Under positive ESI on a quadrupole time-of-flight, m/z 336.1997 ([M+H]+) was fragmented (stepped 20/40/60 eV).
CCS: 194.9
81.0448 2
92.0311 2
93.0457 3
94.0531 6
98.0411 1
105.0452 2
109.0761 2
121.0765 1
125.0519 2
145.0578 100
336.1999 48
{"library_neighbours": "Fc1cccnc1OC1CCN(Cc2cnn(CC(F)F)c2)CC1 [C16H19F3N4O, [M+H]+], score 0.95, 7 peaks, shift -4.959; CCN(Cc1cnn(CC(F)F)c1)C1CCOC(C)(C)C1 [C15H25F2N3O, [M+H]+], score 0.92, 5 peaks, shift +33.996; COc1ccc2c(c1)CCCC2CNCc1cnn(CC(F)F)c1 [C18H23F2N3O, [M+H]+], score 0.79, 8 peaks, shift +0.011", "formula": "C17H23F2N5", "precursor_ion": "C17H24F2N5+", "fragments": "145.0578 C6H7F2N2+; 93.0457 C5H5N2+", "smiles": "C1(CNc2cccc(C)n2)CCN(Cc2cnn(CC(F)F)c2)C1", "name": "N-[(1-{[1-(2,2-difluoroethyl)-1H-pyrazol-4-yl]methyl}pyrrolidin-3-yl)methyl]-6-methylpyridin-2-amine"}
